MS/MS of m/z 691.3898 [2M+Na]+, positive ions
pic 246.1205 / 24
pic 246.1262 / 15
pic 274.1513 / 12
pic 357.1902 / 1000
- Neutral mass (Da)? 334.2005
- Write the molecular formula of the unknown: C17H26N4O3
- Groups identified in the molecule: amide, urea, piperidine
- Inferred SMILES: Cc1cc(CNC(=O)C2CCCN(C(=O)NC3CCCC3)C2)no1
- Which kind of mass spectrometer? Bruker timsTOF Pro 2
- CE: 20/40/60 eV combined
- CCS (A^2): 263.8
